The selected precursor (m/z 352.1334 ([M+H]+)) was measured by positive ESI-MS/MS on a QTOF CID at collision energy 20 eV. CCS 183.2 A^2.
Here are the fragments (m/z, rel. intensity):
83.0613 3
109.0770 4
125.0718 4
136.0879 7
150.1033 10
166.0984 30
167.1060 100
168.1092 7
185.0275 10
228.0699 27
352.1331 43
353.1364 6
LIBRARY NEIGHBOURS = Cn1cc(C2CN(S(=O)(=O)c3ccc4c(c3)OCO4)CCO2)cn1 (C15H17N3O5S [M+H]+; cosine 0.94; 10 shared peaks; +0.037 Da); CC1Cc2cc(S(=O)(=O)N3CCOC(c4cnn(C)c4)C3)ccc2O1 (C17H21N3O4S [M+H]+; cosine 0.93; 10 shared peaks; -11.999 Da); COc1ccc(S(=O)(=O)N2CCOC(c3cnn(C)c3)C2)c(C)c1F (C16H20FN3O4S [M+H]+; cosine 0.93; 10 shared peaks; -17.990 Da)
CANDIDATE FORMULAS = C11H24F2NO7P (+0.8 ppm), C16H21N3O4S (+2.4 ppm), C16H18FN3O5 (+8.8 ppm); 76 CHNOPSFCl formulas within 10 ppm
FORMULA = C16H21N3O4S
SMILES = COc1ccc(C)cc1S(=O)(=O)N1CCOC(c2cnn(C)c2)C1
